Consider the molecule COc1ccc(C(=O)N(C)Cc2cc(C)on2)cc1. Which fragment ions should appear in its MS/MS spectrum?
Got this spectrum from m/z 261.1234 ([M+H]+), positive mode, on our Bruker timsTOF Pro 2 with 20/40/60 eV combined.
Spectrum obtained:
Intense:
135.0447
Moderate:
77.0388; 92.0259; 107.0493
Collision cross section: 156.4
